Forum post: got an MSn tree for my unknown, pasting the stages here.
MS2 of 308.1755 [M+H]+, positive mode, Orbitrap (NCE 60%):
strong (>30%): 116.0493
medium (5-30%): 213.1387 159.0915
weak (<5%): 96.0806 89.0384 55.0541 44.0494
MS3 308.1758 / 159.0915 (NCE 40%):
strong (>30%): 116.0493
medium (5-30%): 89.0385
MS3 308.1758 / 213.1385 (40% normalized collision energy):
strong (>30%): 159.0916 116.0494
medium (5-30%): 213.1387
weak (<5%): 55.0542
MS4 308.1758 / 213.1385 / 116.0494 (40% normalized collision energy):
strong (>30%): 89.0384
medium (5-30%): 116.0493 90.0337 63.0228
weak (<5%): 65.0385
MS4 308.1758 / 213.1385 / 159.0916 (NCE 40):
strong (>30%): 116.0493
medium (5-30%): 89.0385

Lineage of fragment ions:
C19H22N3O+, minus C9H11NO gives C10H11N2+
C19H22N3O+, minus C5H5NO gives C14H17N2+, minus C6H11N gives C8H6N+
C19H22N3O+, minus C5H5NO gives C14H17N2+, minus C4H6 gives C10H11N2+
Question: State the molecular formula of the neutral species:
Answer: C19H21N3O
Question: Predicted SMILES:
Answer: C(c1ccc(C#N)cc1)N1CCCC(COc2ccncc2)C1
